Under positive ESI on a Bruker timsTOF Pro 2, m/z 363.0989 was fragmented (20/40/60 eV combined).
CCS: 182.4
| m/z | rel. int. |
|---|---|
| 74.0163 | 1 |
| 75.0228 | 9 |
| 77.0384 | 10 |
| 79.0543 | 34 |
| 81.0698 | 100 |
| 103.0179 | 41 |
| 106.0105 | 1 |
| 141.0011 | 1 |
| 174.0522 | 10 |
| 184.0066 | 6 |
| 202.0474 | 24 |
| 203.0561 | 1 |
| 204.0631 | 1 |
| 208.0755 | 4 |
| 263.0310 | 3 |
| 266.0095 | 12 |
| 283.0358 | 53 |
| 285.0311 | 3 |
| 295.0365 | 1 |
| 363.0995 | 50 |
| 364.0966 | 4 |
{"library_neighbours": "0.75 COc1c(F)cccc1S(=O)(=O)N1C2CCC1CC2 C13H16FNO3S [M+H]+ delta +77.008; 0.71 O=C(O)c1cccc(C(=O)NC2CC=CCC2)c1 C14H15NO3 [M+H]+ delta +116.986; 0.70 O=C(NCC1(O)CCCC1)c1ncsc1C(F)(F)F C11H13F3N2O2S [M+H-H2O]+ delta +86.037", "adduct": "[M+H-H2O]+", "candidate_formulas": "C15H19F3N2O4S (+1.1 ppm), C14H17N6O5P (+6.3 ppm), C14H25N2O4PS2 (+7.5 ppm), C9H26ClN6O2PS2 (+9.8 ppm); 165 CHNOPSFCl formulas within 10 ppm", "formula": "C15H19F3N2O4S", "smiles": "O=C(NCC(F)(F)F)c1ccc(S(=O)(=O)NC2CCC(O)CC2)cc1"}
